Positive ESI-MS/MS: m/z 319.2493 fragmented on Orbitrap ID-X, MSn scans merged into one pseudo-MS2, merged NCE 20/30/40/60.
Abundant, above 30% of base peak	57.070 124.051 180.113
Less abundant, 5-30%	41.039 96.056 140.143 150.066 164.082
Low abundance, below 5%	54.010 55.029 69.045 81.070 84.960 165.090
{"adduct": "[M+H]+", "formula": "C18H30N4O", "smiles": "CC1CCN(C(=O)Nc2cc(C(C)(C)C)nn2C)CC12CCC2"}
